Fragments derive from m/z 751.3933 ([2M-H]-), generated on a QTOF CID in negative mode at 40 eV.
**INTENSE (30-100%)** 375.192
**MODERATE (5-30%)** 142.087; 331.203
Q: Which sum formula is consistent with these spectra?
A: C20H28N2O5
Q: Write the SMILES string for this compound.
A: CCOc1ccccc1C(CC(=O)N1CCCC(C(=O)O)C1C)NC(C)=O
